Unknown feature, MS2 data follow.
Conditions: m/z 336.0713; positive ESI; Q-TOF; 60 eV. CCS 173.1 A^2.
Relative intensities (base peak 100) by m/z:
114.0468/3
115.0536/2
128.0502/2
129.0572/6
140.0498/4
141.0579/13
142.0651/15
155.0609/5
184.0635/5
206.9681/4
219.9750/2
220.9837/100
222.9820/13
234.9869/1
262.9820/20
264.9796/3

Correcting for [M+H]+, the parent compound comes out at 336.0713 - 1.0073 = 335.0640 Da.
The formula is C15H18BrN3O (+2.1 ppm, RDBE 8).
Annotated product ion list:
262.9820 C11H8BrN2O+, loss of diethylamine (C4H11N)
220.9837 C10H8BrN+, loss of C5H11N2O
184.0635 C11H8N2O+, loss of C4H11BrN
155.0609 C10H7N2+, loss of C5H12BrNO
142.0651 C10H8N+, loss of C5H11BrN2O
141.0579 C10H7N+, loss of C5H12BrN2O
129.0572 C9H7N+, loss of C6H12BrN2O
We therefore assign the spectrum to CCN(CC)C(=O)NCc1cc2cccnc2cc1Br, a compound of formula C15H18BrN3O.
